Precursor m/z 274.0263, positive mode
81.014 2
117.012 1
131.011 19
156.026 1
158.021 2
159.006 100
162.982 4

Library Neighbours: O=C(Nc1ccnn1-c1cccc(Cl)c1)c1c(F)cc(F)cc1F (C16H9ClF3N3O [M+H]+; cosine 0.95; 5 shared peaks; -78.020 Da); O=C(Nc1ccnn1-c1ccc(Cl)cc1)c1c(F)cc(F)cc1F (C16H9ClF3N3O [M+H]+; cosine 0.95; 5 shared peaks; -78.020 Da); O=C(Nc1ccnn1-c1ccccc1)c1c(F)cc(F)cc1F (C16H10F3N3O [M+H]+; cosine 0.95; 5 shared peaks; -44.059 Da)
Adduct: [M+H]+
Candidate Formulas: C9H9Cl2N5O (+2.2 ppm), C10H6F3N3OS (+2.4 ppm), C8H13Cl2NO5 (+7.1 ppm); 43 CHNOPSFCl formulas within 10 ppm
Formula: C10H6F3N3OS
Smiles: Cc1nsc(NC(=O)c2c(F)ccc(F)c2F)n1
Instrument: Bruker timsTOF Pro 2
Collision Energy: 40 eV
Ccs: 149.9
